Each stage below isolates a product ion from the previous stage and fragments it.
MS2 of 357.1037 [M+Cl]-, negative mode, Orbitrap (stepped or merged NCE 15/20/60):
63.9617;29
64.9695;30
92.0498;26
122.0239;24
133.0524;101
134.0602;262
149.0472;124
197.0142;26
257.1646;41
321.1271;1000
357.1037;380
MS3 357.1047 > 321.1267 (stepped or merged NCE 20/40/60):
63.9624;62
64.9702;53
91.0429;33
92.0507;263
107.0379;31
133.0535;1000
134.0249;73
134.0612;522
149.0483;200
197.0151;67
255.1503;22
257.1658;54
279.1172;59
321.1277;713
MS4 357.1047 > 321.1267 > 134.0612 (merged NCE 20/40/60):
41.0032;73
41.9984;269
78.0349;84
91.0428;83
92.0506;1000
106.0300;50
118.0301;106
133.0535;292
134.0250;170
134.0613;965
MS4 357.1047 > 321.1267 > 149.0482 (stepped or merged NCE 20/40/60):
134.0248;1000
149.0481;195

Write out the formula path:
C16H22ClN2O3S- -(ClH)-> C16H21N2O3S- -(C8H13NO2S)-> C8H8NO-
formula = C16H22N2O3S
name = N-(4-{[(bicyclo[2.2.1]hept-2-ylmethyl)amino]sulfonyl}phenyl)acetamide
smiles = CC(=O)Nc1ccc(S(=O)(=O)NCC2CC3CCC2C3)cc1
